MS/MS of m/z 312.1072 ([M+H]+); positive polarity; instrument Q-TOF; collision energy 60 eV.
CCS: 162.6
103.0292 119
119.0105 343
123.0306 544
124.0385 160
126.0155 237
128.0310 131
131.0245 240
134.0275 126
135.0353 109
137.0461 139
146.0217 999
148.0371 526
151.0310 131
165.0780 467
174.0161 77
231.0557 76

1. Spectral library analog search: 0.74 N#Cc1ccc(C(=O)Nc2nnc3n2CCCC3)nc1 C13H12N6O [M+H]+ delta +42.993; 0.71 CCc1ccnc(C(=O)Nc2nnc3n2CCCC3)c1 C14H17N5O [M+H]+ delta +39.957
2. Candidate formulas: C12H19F2NO4S (-1.2 ppm), C13H12F3N5O (+1.7 ppm), C10H21N3O4S2 (+8.3 ppm), C9H19Cl2N7O (-9.3 ppm), C15H15F2NO4 (+9.7 ppm); 42 CHNOPSFCl formulas within 10 ppm
3. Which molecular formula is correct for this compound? C13H12F3N5O
4. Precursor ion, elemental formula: C13H13F3N5O+
5. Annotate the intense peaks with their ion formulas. 148.0371 C6H5F3N+; 146.0217 C6H3F3N+; 123.0306 C4H3N4O+
6. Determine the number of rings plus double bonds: 9
7. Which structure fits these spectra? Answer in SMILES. O=C(Nc1nnc2n1CCCC2)c1ccncc1C(F)(F)F
8. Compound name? N-{5H,6H,7H,8H-[1,2,4]triazolo[4,3-a]pyridin-3-yl}-3-(trifluoromethyl)pyridine-4-carboxamide
